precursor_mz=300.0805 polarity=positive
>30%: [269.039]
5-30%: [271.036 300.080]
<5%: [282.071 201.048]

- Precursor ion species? [M+H]+
- Assigned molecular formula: C15H13N3O2S
- Elemental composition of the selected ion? C15H14N3O2S+
- Compound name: 2-benzyl-N-methyl-5-oxo-5H-[1,3]thiazolo[3,2-a]pyrimidine-6-carboxamide
- Proposed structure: CNC(=O)c1cnc2sc(Cc3ccccc3)cn2c1=O
- Which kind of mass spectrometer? Bruker timsTOF Pro 2
- Collision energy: 20 eV
- Collision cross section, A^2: 167.1
